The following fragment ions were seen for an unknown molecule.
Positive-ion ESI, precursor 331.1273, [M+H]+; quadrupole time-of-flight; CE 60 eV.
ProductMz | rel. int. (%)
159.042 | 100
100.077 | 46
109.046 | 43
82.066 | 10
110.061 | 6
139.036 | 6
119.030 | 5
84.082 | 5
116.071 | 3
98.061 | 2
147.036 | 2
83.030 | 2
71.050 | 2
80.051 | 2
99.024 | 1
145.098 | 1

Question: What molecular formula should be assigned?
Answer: C15H17F3N2O3
Question: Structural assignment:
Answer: NC(=O)C1(O)CCCN(C(=O)Cc2ccc(C(F)(F)F)cc2)C1
